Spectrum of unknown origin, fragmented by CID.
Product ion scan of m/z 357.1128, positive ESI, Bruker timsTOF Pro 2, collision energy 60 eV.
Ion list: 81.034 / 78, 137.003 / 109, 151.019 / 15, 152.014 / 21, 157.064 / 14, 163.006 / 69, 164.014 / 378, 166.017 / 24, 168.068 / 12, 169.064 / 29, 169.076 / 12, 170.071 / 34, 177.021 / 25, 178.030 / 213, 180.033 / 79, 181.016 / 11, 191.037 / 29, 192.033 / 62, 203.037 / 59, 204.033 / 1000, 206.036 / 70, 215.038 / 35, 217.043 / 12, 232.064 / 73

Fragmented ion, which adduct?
[M+H]+
What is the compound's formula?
C18H17ClN4O2
Identity:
1-(7-chloroquinazolin-4-yl)-N-[(furan-2-yl)methyl]pyrrolidine-2-carboxamide
Suggested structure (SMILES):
O=C(NCc1ccco1)C1CCCN1c1ncnc2cc(Cl)ccc12
